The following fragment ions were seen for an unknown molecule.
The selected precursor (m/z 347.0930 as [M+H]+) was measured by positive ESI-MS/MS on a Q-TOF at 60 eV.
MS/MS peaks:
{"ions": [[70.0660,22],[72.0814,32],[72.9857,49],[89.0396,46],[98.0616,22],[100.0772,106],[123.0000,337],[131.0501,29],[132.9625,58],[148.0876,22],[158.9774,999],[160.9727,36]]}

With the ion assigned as [M+H]+, the free molecule has mass 347.0930 - 1.0073 = 346.0857.
Searched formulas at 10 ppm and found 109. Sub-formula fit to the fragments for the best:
C11H15FN6O4S -0.7 ppm, 100%
C15H20Cl2N2O3 +1.8 ppm, 98%
C13H19ClN4O3S -2.6 ppm, 100%
Result: C15H20Cl2N2O3 (+1.8 ppm, RDBE 6). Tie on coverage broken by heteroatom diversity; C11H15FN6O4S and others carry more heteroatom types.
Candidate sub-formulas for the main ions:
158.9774 C7H5Cl2+, loss of C8H16N2O3
123.0000 C7H4Cl+, loss of C8H17ClN2O3
100.0772 C5H10NO+, loss of C10H11Cl2NO2; methylene-morpholinium
89.0396 C7H5+, loss of C8H16Cl2N2O3
72.0814 C4H10N+, loss of C11H11Cl2NO3
Rough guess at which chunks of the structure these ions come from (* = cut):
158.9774 *Cc1ccc(Cl)c(Cl)c1
100.0772 *C1CN(C)CCO1
72.0814 *CCN(C)C*
Pretty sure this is N-[(3,4-dichlorophenyl)methyl]-N-(2-hydroxyethyl)-4-methylmorpholine-2-carboxamide, C15H20Cl2N2O3, SMILES c1(Cl)ccc(CN(CCO)C(=O)C2CN(C)CCO2)cc1Cl.
